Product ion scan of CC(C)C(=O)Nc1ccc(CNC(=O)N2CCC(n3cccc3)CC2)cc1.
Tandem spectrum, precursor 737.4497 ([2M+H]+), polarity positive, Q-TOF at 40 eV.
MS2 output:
106.066	132	C7H8N+
151.124	37	C9H15N2+
164.108	79	C10H14NO+
176.108	999	C11H14NO+
206.129	30	C11H16N3O+
326.223	59
369.229	176	C21H29N4O2+
CCS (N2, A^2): 276.3
